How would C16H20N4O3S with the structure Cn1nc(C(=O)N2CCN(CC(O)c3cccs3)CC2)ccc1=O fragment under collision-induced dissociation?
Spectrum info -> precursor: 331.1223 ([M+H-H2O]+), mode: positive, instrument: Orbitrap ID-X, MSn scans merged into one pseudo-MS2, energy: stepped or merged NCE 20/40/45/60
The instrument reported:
331.122:999 206.092:431 137.034:339 194.087:94 152.053:90 43.029:88 95.013:86
